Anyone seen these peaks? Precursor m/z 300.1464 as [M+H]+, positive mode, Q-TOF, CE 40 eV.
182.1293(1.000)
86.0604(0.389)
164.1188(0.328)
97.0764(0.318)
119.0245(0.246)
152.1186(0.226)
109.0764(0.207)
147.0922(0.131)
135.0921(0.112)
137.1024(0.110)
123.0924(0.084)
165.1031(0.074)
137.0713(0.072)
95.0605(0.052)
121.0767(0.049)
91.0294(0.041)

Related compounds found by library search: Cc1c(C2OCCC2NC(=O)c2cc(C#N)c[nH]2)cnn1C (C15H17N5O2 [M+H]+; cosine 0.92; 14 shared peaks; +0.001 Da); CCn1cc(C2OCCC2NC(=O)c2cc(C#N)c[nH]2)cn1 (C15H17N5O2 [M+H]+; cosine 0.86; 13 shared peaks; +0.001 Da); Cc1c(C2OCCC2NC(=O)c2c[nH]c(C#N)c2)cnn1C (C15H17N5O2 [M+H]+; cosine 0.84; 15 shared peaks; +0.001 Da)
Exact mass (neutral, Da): 299.1382
Predicted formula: C15H17N5O2
Which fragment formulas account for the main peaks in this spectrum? 182.1293 C9H16N3O+, 164.1188 C9H14N3+, 152.1186 C8H14N3+, 147.0922 C9H11N2+, 119.0245 C6H3N2O+, 109.0764 C6H9N2+, 97.0764 C5H9N2+, 86.0604 C4H8NO+
Candidate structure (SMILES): O1CCC(NC(=O)c2ccc(C#N)[nH]2)C1c1cnn(C)c1C
Substance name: 5-cyano-N-[(2R,3S)-2-(1,5-dimethyl-1H-pyrazol-4-yl)oxolan-3-yl]-1H-pyrrole-2-carboxamide
